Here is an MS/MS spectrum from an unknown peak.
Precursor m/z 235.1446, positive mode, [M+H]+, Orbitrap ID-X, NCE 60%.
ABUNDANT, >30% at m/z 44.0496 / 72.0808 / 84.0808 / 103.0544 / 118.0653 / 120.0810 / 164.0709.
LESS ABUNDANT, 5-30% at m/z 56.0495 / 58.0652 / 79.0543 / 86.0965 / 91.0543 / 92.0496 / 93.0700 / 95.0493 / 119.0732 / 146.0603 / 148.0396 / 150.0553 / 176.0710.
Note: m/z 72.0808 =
C4H10N+
Elemental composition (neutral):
C13H18N2O2
Deduced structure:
CCN1CCN(c2ccc(C(=O)O)cc2)CC1
Give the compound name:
4-(4-ETHYLPIPERAZIN-1-YL)BENZOIC ACID
